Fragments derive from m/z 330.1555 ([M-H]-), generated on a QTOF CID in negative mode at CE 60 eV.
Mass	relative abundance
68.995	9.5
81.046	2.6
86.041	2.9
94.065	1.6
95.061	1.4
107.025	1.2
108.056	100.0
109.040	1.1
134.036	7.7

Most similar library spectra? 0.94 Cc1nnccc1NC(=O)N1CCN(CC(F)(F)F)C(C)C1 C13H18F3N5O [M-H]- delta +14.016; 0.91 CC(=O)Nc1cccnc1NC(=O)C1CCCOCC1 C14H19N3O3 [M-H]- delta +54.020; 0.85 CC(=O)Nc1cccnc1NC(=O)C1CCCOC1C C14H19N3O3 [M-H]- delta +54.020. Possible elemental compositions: C14H20F3N5O (+2.4 ppm), C9H27ClN7O2P (-7.4 ppm), C13H28ClF2N3S (-9.9 ppm); 35 CHNOPSFCl formulas within 10 ppm. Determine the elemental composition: C14H20F3N5O. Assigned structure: Cc1nnccc1NC(=O)N1CC(C)N(CC(F)(F)F)C(C)C1. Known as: (3R,5S)-3,5-dimethyl-N-(3-methylpyridazin-4-yl)-4-(2,2,2-trifluoroethyl)piperazine-1-carboxamide.
